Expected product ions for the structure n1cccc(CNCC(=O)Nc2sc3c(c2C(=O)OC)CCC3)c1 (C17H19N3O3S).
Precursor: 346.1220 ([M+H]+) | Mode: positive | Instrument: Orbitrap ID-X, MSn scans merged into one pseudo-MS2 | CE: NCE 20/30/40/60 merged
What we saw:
strong (>30%): 65.038 92.049 93.057 121.076
medium (5-30%): 79.054 94.065 166.032 198.058 314.096 346.121
weak (<5%): 66.046 110.060
